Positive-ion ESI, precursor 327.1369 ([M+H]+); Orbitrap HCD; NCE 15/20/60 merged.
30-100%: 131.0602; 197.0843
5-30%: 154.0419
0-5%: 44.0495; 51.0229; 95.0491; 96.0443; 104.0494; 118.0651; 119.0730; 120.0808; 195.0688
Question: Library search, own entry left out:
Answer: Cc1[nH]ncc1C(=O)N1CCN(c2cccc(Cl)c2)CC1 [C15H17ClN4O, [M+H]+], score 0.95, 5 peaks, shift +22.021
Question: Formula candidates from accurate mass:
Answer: C8H17ClF2N10 (+0.6 ppm), C18H19ClN4 (-0.6 ppm), C16H15FN6O (+1.5 ppm), C19H14N6 (+5.0 ppm); 27 CHNOPSFCl formulas within 5 ppm
Question: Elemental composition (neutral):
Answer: C18H19ClN4
Question: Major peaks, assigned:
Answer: 197.0843 C10H14ClN2+; 154.0419 C8H9ClN+; 131.0602 C8H7N2+; 119.0730 C8H9N+
Question: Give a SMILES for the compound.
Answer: c1cc(N2CCN(Cc3c[nH]c4ncccc34)CC2)ccc1Cl
